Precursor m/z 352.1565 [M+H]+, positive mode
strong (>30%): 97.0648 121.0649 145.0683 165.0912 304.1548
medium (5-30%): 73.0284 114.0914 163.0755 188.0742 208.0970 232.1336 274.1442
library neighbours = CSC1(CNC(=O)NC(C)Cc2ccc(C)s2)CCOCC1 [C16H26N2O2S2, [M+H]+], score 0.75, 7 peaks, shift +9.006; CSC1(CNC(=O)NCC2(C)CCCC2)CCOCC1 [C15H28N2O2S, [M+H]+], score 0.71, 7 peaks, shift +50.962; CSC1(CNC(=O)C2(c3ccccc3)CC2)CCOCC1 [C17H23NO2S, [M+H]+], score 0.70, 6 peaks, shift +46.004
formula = C18H25NO4S
fragments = 304.1548 C17H22NO4+, 145.0683 C7H13OS+, 97.0648 C6H9O+
smiles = CSC1(CNC(=O)C2OCCOC2c2ccccc2)CCOCC1
instrument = Orbitrap ID-X
collision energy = NCE 20%
